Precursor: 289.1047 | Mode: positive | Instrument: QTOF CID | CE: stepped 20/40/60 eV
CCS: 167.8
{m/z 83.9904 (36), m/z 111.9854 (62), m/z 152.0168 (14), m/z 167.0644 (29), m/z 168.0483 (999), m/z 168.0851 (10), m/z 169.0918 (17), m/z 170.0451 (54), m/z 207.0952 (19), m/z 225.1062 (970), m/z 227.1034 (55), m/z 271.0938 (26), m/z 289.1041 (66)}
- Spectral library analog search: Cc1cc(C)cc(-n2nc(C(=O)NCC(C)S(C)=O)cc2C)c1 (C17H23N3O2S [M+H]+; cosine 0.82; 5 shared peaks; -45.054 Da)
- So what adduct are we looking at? [M+H]+
- Candidate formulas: C12H20N2O2S2 (+2.8 ppm), C8H16F3N4O2P (+3.9 ppm), C7H12F4N6O2 (+5.7 ppm), C9H18F2N2O4S (+6.6 ppm); 42 CHNOPSFCl formulas within 10 ppm
- Provide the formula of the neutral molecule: C12H20N2O2S2
- Assign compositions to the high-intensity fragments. 225.1062 C11H17N2OS+; 168.0483 C8H10NOS+; 111.9854 C4H2NOS+; 83.9904 C3H2NS+
- m/z 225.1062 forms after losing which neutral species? CH4OS
- Proposed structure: CC(CNC(=O)c1csc(C(C)(C)C)n1)S(C)=O
